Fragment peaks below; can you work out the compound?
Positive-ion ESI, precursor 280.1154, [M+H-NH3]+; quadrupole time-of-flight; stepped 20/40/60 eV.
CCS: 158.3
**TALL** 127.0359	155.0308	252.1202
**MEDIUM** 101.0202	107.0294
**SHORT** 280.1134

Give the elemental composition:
C15H18F2N2O2
Best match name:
N-(1-carbamoylcyclopentyl)-2,4-difluoro-N,5-dimethylbenzamide
In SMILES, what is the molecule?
Cc1cc(C(=O)N(C)C2(C(N)=O)CCCC2)c(F)cc1F
